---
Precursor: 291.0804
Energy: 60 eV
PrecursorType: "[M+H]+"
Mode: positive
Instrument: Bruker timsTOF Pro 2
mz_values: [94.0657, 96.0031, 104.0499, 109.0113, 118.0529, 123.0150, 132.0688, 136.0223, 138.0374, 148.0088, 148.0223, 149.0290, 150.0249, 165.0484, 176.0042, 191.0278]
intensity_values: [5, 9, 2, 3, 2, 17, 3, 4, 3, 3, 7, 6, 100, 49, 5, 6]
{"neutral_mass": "290.0725", "precursor_ion": "C14H15N2O3S+", "fragments": "165.0484 C8H9N2S+; 150.0249 C7H6N2S+; 148.0223 C8H6NS+", "formula": "C14H14N2O3S", "smiles": "Cn1c(=NC(=O)CC2COC(=O)C2)sc2ccccc21", "name": "N-(3-methyl-2,3-dihydro-1,3-benzothiazol-2-ylidene)-2-(5-oxooxolan-3-yl)acetamide"}
